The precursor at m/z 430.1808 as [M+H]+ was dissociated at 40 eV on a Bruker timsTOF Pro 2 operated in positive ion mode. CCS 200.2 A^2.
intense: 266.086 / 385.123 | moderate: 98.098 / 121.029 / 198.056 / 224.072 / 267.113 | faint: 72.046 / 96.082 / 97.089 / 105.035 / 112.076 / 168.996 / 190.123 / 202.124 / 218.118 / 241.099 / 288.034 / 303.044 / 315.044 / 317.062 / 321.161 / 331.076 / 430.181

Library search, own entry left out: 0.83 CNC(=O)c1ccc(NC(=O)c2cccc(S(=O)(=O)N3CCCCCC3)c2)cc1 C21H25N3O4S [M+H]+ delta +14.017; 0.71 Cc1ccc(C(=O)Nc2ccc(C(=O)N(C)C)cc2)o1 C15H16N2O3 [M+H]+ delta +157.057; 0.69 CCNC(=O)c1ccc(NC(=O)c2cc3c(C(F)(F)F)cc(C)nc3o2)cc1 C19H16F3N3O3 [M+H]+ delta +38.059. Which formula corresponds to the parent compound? C22H27N3O4S. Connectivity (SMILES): CN(C)C(=O)c1ccc(NC(=O)c2cccc(S(=O)(=O)N3CCCCCC3)c2)cc1.
